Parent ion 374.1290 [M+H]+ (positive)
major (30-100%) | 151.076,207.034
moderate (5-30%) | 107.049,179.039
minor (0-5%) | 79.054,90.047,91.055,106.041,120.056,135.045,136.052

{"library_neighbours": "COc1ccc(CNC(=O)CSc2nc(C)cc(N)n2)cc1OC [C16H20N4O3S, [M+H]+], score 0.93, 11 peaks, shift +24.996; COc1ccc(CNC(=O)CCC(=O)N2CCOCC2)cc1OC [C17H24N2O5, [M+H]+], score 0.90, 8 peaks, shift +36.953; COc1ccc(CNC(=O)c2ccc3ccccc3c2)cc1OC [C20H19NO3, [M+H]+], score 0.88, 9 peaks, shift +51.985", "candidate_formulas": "C17H19N5O3S (+2.3 ppm), C16H24ClN3O3S (-2.6 ppm), C12H19F4N5O2S (+5.8 ppm), C19H20ClN3O3 (+6.4 ppm); 106 CHNOPSFCl formulas within 10 ppm", "formula": "C17H19N5O3S", "fragments": "207.034 C8H7N4OS+, 179.039 C7H7N4S+, 151.076 C9H11O2+, 135.045 C8H7O2+, 107.049 C7H7O+, 91.055 C7H7+", "diagnostic_ions": "107.049 = hydroxybenzyl; 91.055 = benzyl/tropylium", "rdbe": "11", "smiles": "O(C)c1ccc(CNC(=O)C(C)Sc2ncc(C#N)c(N)n2)cc1OC", "instrument": "Bruker timsTOF Pro 2", "collision_energy": "stepped 20/40/60 eV", "ccs": "182.9"}
